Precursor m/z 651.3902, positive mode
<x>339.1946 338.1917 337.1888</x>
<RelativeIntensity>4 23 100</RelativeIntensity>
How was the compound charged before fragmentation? [2M+Na]+. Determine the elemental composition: C19H26N2O2. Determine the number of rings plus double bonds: 8. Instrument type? Bruker timsTOF Pro 2. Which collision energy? 20/40/60 eV combined. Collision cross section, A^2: 272.5.
